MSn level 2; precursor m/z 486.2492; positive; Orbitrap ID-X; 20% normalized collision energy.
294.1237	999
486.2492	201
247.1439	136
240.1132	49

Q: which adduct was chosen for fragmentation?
[M+H]+
Neutral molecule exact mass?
485.2427
Possible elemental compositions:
C22H38F3NO5S (-0.7 ppm), C28H31N5O3 (-1.6 ppm), C15H35F4N7O4S (+2.4 ppm), C26H30F3N5O (+3.5 ppm), C19H40ClN5O5S (-4.0 ppm); 76 CHNOPSFCl formulas within 5 ppm
Formula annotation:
C28H31N5O3
Proposed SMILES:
C(Cn1ccn2nc(-c3ccc(C)c(C)c3)cc2c1=O)C(=O)N1CCN(c2cccc(OC)c2)CC1
